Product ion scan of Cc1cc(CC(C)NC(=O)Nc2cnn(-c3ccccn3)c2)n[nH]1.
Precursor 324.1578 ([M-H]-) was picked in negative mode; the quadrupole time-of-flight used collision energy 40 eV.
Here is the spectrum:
msms <- data.frame(mz = c(95.062, 112.013, 122.072, 138.104, 183.015, 197.028),
  intensity = c(100, 3, 9, 88, 7, 11))
Ion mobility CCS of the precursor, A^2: 196.3
